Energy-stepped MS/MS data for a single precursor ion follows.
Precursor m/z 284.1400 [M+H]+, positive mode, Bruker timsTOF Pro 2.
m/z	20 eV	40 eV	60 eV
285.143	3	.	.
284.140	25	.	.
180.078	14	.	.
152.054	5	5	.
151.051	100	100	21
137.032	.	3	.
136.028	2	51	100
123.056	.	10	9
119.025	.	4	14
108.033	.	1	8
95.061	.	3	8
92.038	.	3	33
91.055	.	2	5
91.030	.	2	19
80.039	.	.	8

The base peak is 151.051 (C7H7N2O2+) when the collision energy is low and 136.028 (C6H4N2O2+) when it is high.
FRAGMENTS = 180.078 C8H10N3O2+; 151.051 C7H7N2O2+; 136.028 C6H4N2O2+; 119.025 C6H3N2O+; 92.038 C5H4N2+; 91.030 C5H3N2+
FORMULA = C16H17N3O2
SMILES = COc1ncccc1NC(=O)N1CCC1c1ccccc1
